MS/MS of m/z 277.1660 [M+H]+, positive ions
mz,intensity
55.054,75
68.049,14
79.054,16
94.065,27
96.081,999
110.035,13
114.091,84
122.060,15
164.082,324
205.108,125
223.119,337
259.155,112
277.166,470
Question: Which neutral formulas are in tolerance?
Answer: C14H20N4O2 (+0.4 ppm), C14H28OS2 (+2.0 ppm), C9H21ClN8 (+3.5 ppm); 4 CHNOPSFCl formulas within 5 ppm
Question: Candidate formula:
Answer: C14H20N4O2
Question: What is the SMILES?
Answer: O=C(Nc1cnn(CC2CC2)c1)N1CC(O)C2(CC2)C1
Question: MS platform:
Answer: Orbitrap ID-X
Question: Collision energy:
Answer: 20% (normalized)
